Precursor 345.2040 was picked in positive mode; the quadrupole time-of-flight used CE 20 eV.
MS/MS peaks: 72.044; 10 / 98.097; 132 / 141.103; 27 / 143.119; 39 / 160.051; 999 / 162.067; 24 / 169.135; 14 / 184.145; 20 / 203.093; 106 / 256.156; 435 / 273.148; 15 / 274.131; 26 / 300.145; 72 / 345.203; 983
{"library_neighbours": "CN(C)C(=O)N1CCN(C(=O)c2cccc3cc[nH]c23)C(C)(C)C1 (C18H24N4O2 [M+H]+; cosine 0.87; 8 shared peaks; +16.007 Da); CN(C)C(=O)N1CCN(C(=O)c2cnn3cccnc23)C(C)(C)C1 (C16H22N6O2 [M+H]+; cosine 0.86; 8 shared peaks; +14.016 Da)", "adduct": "[M+H]+", "candidate_formulas": "C17H24N6O2 (+1.9 ppm), C16H28F4O3 (-2.1 ppm), C12H25ClN10 (+4.4 ppm), C14H28N6O2S (-7.9 ppm), C18H29FO5 (-9.2 ppm); 39 CHNOPSFCl formulas within 10 ppm", "formula": "C17H24N6O2", "smiles": "Cc1[nH]nc2ncc(C(=O)N3CCN(C(=O)N(C)C)CC3(C)C)cc12"}
